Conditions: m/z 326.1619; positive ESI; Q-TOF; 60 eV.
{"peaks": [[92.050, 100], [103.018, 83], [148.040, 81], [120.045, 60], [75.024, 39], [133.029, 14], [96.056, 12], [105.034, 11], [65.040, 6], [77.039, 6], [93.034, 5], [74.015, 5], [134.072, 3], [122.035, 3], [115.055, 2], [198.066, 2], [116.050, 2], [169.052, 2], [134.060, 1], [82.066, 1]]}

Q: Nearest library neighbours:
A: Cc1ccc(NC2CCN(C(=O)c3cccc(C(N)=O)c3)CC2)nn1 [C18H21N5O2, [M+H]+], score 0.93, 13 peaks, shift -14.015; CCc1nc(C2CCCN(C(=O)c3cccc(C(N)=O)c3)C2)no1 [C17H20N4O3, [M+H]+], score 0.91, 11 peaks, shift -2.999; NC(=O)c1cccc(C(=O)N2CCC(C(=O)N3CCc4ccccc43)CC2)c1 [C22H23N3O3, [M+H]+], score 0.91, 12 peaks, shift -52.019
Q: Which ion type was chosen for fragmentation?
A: [M+H]+
Q: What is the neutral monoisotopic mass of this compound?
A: 325.1539
Q: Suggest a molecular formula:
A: C17H19N5O2
Q: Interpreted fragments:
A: 148.040 C8H6NO2+, 120.045 C7H6NO+, 103.018 C7H3O+, 92.050 C6H6N+, 75.024 C6H3+
Q: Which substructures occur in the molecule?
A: amide, benzene ring, piperidine
Q: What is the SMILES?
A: NC(=O)c1cccc(C(=O)N2CCC(Nc3cccnn3)CC2)c1
